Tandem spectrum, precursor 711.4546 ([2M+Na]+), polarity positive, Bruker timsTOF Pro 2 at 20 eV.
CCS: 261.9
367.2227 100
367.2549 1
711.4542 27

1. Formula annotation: C18H28N6O
2. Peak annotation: 367.2227 C18H28N6NaO+
3. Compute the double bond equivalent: 8
